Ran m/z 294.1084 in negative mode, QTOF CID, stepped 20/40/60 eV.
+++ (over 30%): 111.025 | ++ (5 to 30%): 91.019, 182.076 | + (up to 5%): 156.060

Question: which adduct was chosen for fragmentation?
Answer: [M-H]-
Question: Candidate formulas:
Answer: C14H18FN3OS (+0.7 ppm), C9H13F4N7 (-4.0 ppm), C17H17N3S (+4.6 ppm); 28 CHNOPSFCl formulas within 10 ppm
Question: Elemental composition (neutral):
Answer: C14H18FN3OS
Question: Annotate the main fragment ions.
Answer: 182.076 C8H12N3S-; 111.025 C6H4FO-; 91.019 C6H3O-
Question: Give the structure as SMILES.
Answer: c1cccc(OCCSc2nnc(C(C)(C)C)[nH]2)c1F
